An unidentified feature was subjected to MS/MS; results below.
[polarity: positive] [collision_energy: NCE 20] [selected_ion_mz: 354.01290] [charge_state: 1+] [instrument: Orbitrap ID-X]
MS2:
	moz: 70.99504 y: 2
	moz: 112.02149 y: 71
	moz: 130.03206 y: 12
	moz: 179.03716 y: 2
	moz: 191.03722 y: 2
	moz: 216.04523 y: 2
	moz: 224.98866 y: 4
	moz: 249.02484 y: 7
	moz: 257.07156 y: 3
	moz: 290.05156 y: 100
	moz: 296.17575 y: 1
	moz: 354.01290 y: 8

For [M+H]+ the neutral molecule weighs 354.01290 - 1.0073 = 353.0056.
63 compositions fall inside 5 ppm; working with C14H12ClN3O2S2 (-0.9 ppm; RDBE 10).
Formulas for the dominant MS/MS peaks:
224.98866 C9H6ClN2OS+, loss of C5H7NOS
112.02149 C5H6NS+, loss of C9H7ClN2O2S
Cleavage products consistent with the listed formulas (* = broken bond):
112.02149 *Cc1csc(C)n1
Final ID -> Cc1nc(CS(=O)(=O)c2nccn2-c2cccc(Cl)c2)cs1 | C14H12ClN3O2S2
